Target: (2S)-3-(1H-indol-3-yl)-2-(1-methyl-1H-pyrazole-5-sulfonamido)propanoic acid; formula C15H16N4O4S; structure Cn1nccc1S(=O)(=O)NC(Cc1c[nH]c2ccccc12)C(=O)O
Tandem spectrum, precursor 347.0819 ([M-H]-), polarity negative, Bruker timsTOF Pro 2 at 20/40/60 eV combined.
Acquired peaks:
peak 77.965 8; peak 81.045 29; peak 142.066 8; peak 145.007 86; peak 160.018 50
peak 186.056 10; peak 347.082 100
CCS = 173.9
